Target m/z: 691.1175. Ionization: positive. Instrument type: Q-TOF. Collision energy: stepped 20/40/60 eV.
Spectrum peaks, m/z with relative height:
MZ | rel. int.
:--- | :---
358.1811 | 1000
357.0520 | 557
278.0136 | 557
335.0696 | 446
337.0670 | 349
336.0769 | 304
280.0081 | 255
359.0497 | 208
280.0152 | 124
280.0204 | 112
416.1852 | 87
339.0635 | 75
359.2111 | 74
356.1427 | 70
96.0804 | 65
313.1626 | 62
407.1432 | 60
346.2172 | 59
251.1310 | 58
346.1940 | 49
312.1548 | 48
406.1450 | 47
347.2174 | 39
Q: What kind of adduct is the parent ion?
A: [2M+Na]+
Q: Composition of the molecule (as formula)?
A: C17H16Cl2N2O
Q: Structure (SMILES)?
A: O=C(NC1CC1)c1ccc(NCc2ccccc2Cl)cc1Cl
